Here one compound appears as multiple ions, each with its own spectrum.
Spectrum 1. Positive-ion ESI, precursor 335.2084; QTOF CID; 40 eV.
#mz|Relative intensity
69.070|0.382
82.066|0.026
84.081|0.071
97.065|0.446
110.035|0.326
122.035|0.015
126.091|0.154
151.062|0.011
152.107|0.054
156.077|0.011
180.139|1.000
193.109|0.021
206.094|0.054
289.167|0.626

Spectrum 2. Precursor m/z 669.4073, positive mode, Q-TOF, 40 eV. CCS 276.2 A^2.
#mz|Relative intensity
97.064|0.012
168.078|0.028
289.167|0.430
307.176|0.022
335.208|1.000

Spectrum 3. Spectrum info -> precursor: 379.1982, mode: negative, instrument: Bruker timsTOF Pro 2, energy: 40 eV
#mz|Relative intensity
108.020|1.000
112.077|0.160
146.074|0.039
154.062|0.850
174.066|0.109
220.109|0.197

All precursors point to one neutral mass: 334.2011 from 335.2084 as [M+H]+; 334.2000 from 669.4073 as [2M+H]+; 334.2000 from 379.1982 as [M+HCOO]-.
formula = C17H26N4O3
fragments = from the [M+HCOO]- precursor, 220.109 C11H14N3O2-; 174.066 C9H8N3O-; 154.062 C6H8N3O2-; 112.077 C6H10NO-; 108.020 C4H2N3O-
smiles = CCOC(=O)c1ncn(C2CCN(C(=O)C3(C)CCC3)CC2)c1N
